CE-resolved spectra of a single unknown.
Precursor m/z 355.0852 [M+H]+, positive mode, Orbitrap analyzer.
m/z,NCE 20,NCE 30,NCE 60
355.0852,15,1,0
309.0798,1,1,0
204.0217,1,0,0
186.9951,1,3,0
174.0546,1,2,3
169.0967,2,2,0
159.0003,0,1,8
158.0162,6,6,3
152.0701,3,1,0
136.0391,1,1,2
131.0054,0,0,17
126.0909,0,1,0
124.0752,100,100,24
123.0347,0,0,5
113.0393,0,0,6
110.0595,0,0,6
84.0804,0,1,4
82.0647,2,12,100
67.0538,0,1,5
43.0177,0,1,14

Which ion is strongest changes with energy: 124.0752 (C7H10NO+) at the low end, 82.0647 (C5H8N+) at the high end.
fragments: 131.0054 C6H5ClF+, 124.0752 C7H10NO+, 82.0647 C5H8N+, 43.0177 C2H3O+
formula: C16H16ClFN2O4
smiles: Cc1noc(C)c1C(C)C(=O)NC(C(=O)O)c1ccc(Cl)c(F)c1
